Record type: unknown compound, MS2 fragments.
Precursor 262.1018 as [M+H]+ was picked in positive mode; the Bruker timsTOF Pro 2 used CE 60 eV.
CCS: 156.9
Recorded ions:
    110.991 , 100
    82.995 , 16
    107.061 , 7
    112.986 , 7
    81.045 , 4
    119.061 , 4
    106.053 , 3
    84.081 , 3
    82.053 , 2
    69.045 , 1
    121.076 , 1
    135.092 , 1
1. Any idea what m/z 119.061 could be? C7H7N2+
2. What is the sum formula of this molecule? C13H15N3OS
3. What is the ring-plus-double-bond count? 8
4. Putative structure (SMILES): O=C(c1cccs1)N1CCCCC1c1ncc[nH]1
